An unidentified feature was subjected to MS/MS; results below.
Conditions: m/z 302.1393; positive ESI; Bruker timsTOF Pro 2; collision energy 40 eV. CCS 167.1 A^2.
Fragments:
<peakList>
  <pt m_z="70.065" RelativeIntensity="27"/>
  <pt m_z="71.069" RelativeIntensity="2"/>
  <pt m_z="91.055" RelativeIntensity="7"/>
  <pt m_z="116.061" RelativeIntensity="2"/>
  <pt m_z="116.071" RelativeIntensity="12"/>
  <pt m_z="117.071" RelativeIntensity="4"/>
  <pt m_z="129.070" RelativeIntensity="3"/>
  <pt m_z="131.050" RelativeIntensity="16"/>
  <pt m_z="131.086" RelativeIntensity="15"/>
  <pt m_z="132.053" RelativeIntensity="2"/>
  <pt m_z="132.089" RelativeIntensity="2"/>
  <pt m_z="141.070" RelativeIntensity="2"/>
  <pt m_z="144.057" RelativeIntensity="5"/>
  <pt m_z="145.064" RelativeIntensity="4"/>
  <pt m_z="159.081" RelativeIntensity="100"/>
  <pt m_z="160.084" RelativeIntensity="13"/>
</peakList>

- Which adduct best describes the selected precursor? [M+H]+
- Molecular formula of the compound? C17H19NO4
- SMILES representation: CCc1oc2ccccc2c1CC(=O)N1CCCC1C(=O)O
